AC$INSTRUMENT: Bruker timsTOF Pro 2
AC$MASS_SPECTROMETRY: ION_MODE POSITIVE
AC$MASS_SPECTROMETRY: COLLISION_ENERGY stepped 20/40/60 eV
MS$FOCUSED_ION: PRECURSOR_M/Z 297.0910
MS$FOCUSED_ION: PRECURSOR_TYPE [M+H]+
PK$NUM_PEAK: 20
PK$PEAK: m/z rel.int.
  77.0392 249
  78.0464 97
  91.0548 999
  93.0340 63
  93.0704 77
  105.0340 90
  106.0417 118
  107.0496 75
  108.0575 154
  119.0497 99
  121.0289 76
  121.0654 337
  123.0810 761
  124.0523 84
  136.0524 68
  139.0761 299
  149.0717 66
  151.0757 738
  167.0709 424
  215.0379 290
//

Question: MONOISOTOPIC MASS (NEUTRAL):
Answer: 296.0831
Question: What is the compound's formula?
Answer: C13H16N2O4S
Question: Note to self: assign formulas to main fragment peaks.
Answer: 215.0379 C9H11O4S+; 151.0757 C9H11O2+; 139.0761 C8H11O2+; 123.0810 C8H11O+; 121.0654 C8H9O+; 108.0575 C7H8O+; 91.0548 C7H7+; 77.0392 C6H5+
Question: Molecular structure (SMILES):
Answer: COc1cc(S(=O)(=O)n2ccc(C)n2)c(OC)cc1C
